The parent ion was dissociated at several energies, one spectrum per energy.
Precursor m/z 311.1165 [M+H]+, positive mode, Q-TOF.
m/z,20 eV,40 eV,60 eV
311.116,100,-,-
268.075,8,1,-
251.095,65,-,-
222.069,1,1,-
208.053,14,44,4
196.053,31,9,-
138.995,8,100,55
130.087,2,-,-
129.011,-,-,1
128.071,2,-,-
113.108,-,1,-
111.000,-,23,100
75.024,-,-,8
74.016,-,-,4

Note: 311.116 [C15H20ClN2O3+] is the top peak at low CE, replaced by 111.000 [C6H4Cl+] once the energy is high.
fragments	251.095 C13H16ClN2O+, 208.053 C11H11ClNO+, 196.053 C10H11ClNO+, 138.995 C7H4ClO+, 111.000 C6H4Cl+
formula	C15H19ClN2O3
smiles	O=C(O)CCN1CCCN(C(=O)c2cccc(Cl)c2)CC1
